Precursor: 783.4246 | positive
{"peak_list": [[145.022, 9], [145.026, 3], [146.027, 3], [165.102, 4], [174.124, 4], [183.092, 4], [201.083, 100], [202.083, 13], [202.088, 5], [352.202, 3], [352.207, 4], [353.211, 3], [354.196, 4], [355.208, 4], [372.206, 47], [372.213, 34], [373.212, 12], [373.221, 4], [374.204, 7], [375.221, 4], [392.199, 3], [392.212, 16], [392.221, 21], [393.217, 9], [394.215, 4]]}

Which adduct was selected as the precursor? [2M+H]+
So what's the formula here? C21H27F2N3O2
Q: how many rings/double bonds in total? 9
Please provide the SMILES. CC(C)Cn1ncc(C(=O)N2CCC(c3ccccc3)C(CO)C2)c1C(F)F
Identity: [(3R,4R)-1-[5-(difluoromethyl)-1-(2-methylpropyl)-1H-pyrazole-4-carbonyl]-4-phenylpiperidin-3-yl]methanol
Which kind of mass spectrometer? Bruker timsTOF Pro 2
Which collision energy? 60 eV
CCS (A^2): 283.5
